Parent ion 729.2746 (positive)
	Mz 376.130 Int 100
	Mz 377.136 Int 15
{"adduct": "[2M+Na]+", "neutral_mass": "353.1409", "formula": "C16H23N3O4S", "fragments": "376.130 C16H23N3NaO4S+", "instrument": "Bruker timsTOF Pro 2", "collision_energy": "20 eV", "ccs": "262.1"}
